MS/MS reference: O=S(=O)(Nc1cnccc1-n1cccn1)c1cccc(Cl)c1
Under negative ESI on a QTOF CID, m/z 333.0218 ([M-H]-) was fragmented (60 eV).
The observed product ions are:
TALL, above 30% of base peak: 131.049 132.057 157.052 [C8H5N4-]. MEDIUM, 5-30%: 111.001 [C6H4Cl-]. SHORT, below 5%: 126.995 156.044 159.068 [C8H7N4-] 174.963 [C6H4ClO2S-].
